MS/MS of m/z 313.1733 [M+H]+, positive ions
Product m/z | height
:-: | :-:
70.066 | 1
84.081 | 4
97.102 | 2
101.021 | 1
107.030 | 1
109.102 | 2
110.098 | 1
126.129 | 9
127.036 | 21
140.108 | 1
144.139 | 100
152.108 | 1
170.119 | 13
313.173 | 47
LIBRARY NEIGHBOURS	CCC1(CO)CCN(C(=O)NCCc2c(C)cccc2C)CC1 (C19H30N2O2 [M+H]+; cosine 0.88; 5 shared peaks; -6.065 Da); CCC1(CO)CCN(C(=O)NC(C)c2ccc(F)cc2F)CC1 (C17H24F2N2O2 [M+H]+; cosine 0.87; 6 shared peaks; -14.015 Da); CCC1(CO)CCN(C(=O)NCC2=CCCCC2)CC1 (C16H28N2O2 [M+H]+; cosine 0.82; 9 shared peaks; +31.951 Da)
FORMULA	C16H22F2N2O2
DIAGNOSTIC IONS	84.081 = tetrahydropyridinium (piperidine type)
GROUPS	alcohol; urea; benzene ring; piperidine; aryl fluoride
NAME	N-[(2,5-difluorophenyl)methyl]-4-(1-hydroxypropan-2-yl)piperidine-1-carboxamide
SMILES	O=C(NCc1cc(F)ccc1F)N1CCC(C(C)CO)CC1
INSTRUMENT	Bruker timsTOF Pro 2
COLLISION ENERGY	stepped 20/40/60 eV
